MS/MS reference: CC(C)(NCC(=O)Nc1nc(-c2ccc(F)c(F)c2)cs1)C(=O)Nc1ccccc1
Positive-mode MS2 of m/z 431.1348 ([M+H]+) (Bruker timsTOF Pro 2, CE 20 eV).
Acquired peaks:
MINOR, 0-5% | 338.078, 98.060
INTERMEDIATE, 5-30% | 431.135, 312.080, 213.030, 191.118
DOMINANT, 30-100% | 310.083
CCS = 204.5
